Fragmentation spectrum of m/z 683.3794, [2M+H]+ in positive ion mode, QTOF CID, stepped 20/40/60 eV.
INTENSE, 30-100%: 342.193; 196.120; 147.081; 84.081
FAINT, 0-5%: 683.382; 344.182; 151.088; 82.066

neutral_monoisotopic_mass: 341.1852. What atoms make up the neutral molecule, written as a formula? C18H23N5O2. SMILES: COc1cccc2c1CCC2NC(=O)c1cn(C2CCNCC2)nn1.
